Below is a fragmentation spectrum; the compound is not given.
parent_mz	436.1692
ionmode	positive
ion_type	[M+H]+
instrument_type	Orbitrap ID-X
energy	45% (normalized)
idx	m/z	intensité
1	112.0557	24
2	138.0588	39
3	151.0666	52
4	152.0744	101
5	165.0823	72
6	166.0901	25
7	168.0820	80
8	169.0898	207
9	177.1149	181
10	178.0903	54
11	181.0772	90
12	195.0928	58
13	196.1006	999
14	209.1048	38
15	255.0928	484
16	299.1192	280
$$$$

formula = C21H26FN3O4S
smiles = CCN(CC)C(=O)c1ccc(S(=O)(=O)Nc2cc(F)cc(N3CCOCC3)c2)cc1
